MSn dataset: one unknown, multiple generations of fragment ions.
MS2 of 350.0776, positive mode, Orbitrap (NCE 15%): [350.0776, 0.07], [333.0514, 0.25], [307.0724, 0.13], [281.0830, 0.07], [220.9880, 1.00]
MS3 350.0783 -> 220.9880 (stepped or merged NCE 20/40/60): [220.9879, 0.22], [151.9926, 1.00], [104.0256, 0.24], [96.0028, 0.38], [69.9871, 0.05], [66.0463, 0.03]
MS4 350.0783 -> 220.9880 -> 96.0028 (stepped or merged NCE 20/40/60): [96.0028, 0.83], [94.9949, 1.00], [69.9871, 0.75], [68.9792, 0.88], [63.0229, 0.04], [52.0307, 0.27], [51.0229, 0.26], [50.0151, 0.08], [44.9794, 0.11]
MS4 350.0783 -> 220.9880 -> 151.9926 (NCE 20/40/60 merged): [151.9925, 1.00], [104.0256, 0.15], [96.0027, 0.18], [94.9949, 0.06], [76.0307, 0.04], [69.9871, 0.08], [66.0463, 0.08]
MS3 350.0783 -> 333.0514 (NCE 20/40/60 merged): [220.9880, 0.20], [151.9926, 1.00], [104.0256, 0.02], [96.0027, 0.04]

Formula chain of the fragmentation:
C13H15F3N3O3S+ -(C5H11N3O)-> C8H4F3O2S+ -(C3F3O2)-> C5H4S+
C13H15F3N3O3S+ -(C5H11N3O)-> C8H4F3O2S+ -(CF3)-> C7H4O2S+
C13H15F3N3O3S+ -(H3N)-> C13H12F3N2O3S+
1. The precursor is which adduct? [M+H]+
2. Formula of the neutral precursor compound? C13H14F3N3O3S
3. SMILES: NC(=O)NC1CCN(C(=O)c2ccccc2[S+]([O-])C(F)(F)F)C1
